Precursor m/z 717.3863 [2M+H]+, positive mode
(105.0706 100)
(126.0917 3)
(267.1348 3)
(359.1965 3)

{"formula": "C20H26N2O4", "fragments": "267.1348 C13H19N2O4+, 105.0706 C8H9+", "groups": "carboxylic acid; amide; lactam; benzene ring", "name": "4-{1-[(4-methylphenyl)methyl]-5-oxopyrrolidine-3-amido}cyclohexane-1-carboxylic acid", "smiles": "Cc1ccc(CN2CC(C(=O)NC3CCC(C(=O)O)CC3)CC2=O)cc1", "instrument": "Bruker timsTOF Pro 2", "collision_energy": "60 eV", "ccs": "264.1"}
